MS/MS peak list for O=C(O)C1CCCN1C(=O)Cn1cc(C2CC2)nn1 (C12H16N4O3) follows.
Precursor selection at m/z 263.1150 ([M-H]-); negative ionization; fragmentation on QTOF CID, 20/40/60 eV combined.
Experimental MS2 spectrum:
114.0565(100) = C5H8NO2-, 191.1185(90), 263.1142(82) = C12H15N4O3-, 163.0877(41), 108.0562(33) = C5H6N3-, 219.1248(11) = C11H15N4O-, 135.0567(3) = C7H7N2O-
Collision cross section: 166.1
